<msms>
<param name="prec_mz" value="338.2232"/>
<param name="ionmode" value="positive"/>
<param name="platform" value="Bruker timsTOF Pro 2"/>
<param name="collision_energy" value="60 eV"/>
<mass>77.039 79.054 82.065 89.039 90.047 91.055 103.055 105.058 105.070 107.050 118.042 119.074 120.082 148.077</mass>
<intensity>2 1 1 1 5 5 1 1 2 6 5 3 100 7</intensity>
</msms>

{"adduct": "[M+H]+", "formula": "C21H27N3O", "fragments": "148.077 C9H10NO+, 120.082 C8H10N+, 107.050 C7H7O+", "groups": "amide; tertiary amine; aniline nitrogen; benzene ring; piperidine", "smiles": "CNC(=O)c1ccc(CN2CCC(Nc3cccc(C)c3)CC2)cc1"}
